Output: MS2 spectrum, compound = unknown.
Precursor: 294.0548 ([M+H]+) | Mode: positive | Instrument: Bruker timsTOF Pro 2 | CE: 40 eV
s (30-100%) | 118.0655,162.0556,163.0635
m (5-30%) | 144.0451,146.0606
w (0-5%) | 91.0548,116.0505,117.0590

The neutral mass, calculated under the [M+H]+ assumption, is 294.0548 - 1.0073 = 293.0475 Da.
56 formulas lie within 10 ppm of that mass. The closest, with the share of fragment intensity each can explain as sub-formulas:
C12H8F5NO2 0.0 ppm, 100%
C12H11N3O4S +1.7 ppm, 100%
C17H8FNO3 -4.4 ppm, 100%
Coverage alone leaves C12H11N3O4S and C12H8F5NO2 tied. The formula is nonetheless C12H11N3O4S (+1.7 ppm, RDBE 9).
Fragments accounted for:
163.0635 C9H9NO2+, loss of C3H3N2O2S
162.0556 C9H8NO2+, loss of C3H4N2O2S
146.0606 C9H8NO+, loss of C3H4N2O3S
144.0451 C9H6NO+, loss of C3H6N2O3S
118.0655 C8H8N+, loss of C4H4N2O4S
Cleaved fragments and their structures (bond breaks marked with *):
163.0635 *N1CCc2cc(C(=O)O)ccc21
162.0556 *N1CCc2cc(C(=O)O)ccc21
146.0606 *C(=O)c1ccc2c(c1)CCN2*
144.0451 *C(=O)c1ccc2c(c1)CCN2*
Final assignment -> 1-(1H-imidazole-4-sulfonyl)-2,3-dihydro-1H-indole-5-carboxylic acid, C12H11N3O4S, O=S(=O)(c1cnc[nH]1)N1CCc2cc(C(=O)O)ccc21
